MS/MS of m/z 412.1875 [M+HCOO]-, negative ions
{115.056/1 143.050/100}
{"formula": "C21H25N3O3", "precursor_ion": "C22H26N3O5-", "rdbe": "11", "groups": "amide; alcohol; benzene ring; pyrazole", "smiles": "CC(C)(C)n1cc(C(=O)NCC(O)COc2cccc3ccccc23)cn1", "instrument": "Bruker timsTOF Pro 2", "collision_energy": "60 eV", "ccs": "206.6"}
